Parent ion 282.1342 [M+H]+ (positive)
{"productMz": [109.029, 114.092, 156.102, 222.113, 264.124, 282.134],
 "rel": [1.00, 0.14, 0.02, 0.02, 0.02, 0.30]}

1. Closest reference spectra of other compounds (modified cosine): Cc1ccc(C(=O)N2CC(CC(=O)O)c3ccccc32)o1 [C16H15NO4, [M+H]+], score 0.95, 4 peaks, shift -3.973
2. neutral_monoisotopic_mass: 281.1263
3. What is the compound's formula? C14H19NO5
4. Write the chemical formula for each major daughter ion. 114.092 C6H12NO+, 109.029 C6H5O2+
5. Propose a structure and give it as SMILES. c1(C(=O)N(CCC(=O)O)CC2CCCO2)ccoc1C
6. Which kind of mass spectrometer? Bruker timsTOF Pro 2
7. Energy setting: 20/40/60 eV combined
8. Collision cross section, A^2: 160.0
